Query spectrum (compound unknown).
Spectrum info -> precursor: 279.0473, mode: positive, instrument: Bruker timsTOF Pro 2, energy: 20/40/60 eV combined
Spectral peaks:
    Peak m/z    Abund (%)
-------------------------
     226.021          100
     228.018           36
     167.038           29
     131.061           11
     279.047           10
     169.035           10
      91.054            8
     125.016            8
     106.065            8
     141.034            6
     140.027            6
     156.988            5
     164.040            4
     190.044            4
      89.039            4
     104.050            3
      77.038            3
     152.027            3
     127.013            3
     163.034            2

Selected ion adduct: [M+H]+. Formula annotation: C12H11ClN4S. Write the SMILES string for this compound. Cc1ccc(-n2cnnc2SCCC#N)cc1Cl.
